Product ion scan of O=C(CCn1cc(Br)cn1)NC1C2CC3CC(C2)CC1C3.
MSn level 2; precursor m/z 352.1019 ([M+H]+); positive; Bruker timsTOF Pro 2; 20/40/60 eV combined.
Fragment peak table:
strong (over 30%): 135.118 [C10H15+]; 352.102 [C16H23BrN3O+] | medium (5 to 30%): 79.055 [C6H7+]; 93.071 [C7H9+]; 107.087 [C8H11+] | weak (up to 5%): 77.040; 200.967 [C6H6BrN2O+]; 206.155 [C13H20NO+]
